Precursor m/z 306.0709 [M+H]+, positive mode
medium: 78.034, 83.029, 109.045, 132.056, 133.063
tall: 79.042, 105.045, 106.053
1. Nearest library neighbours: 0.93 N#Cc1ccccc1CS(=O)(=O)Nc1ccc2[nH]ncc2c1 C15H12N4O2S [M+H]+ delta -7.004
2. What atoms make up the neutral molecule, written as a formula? C14H12FN3O2S
3. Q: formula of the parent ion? C14H13FN3O2S+
4. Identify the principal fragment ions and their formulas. 132.056 C7H6N3+; 109.045 C7H6F+
5. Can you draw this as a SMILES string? c1cc2[nH]ncc2cc1NS(=O)(=O)Cc1ccccc1F
6. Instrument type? Bruker timsTOF Pro 2
7. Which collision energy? 60 eV
8. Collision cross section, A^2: 171.4
